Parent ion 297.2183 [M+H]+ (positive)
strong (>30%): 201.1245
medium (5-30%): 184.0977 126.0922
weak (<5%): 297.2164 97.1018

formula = C16H28N2O3
fragments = 201.1245 C9H17N2O3+; 184.0977 C9H14NO3+; 126.0922 C7H12NO+
groups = amide; piperidine
smiles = CC1CCCCC1OCC(=O)N1CCC(CC(N)=O)CC1
name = 2-(1-{2-[(2-methylcyclohexyl)oxy]acetyl}piperidin-4-yl)acetamide
instrument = Bruker timsTOF Pro 2
collision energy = 20 eV
ccs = 175.2
